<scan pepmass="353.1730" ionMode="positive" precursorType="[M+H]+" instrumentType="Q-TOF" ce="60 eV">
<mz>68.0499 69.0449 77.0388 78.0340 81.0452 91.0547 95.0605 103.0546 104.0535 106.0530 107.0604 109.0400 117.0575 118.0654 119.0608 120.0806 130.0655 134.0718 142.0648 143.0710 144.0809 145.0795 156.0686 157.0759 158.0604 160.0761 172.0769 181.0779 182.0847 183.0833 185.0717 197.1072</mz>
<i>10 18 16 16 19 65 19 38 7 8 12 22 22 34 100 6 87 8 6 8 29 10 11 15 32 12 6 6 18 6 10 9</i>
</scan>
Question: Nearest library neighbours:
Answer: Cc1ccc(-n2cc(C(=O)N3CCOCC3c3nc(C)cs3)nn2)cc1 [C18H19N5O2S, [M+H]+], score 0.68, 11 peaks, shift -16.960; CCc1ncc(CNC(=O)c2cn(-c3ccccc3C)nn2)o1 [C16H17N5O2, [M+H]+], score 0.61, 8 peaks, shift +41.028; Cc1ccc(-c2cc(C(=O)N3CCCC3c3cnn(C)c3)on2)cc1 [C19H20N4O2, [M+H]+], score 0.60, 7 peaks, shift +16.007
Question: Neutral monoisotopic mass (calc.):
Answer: 352.1648
Question: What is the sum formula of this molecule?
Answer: C18H20N6O2
Question: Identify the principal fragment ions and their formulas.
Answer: 119.0608 C7H7N2+; 107.0604 C6H7N2+; 95.0605 C5H7N2+; 91.0547 C7H7+; 81.0452 C4H5N2+; 78.0340 C5H4N+; 77.0388 C6H5+; 69.0449 C3H5N2+
Question: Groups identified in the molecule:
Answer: amide, methoxy, benzene ring, pyrrolidine, imidazole
Question: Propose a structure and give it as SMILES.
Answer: COC1CC(c2ncc[nH]2)N(C(=O)c2cn(-c3cccc(C)c3)nn2)C1
